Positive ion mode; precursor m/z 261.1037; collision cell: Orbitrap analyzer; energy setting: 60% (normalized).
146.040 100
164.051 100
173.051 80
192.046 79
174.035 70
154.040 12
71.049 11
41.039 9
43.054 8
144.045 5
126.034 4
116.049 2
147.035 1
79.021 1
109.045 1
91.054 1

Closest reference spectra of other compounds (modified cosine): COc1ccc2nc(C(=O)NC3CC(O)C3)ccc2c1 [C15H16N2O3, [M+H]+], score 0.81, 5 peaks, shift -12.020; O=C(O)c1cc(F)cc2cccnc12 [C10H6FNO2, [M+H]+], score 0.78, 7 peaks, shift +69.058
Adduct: [M+H]+
Mass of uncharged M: 260.0961
What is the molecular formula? C14H13FN2O2
Structural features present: amide; benzene ring; pyridine; aryl fluoride
Please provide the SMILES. C(=O)(NC1CCOC1)c1cc(F)cc2cccnc12
